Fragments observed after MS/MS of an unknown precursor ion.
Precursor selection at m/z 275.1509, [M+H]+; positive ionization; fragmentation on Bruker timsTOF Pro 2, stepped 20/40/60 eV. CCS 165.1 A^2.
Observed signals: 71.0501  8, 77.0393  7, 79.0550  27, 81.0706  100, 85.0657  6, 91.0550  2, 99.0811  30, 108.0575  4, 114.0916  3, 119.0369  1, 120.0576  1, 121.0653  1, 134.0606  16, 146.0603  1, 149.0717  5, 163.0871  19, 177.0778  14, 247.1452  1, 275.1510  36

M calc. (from [M+H]+): 275.1509 - 1.0073 = 274.1436 Da
Searched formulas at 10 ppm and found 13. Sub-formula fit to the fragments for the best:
C11H19FN4O3 -1.8 ppm, 78%
C14H18N4O2 +2.4 ppm, 100%
C12H23N2O3P -3.7 ppm, 83%
C13H23ClN2O2 -4.3 ppm, 79%
C9H19ClN8 +5.5 ppm, 97%
Peak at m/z 71.0501: consistent with C4H7O+ from C14H18N4O2, impossible for C9H19ClN8.
Formula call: C14H18N4O2 | +2.4 ppm | RDBE 8
Annotated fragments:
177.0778 C8H9N4O+, loss of C6H10O
108.0575 C5H6N3+, loss of C9H13NO2
99.0811 C6H11O+, loss of C8H8N4O
85.0657 C5H9O+, loss of C9H10N4O
81.0706 C6H9+, loss of C8H10N4O2
79.0550 C6H7+, loss of C8H12N4O2
77.0393 C6H5+, loss of C8H14N4O2; phenyl
71.0501 C4H7O+, loss of C10H12N4O
Confirmed: COc1cccc(-c2nnn(CCC3CCCO3)n2)c1 (C14H18N4O2).
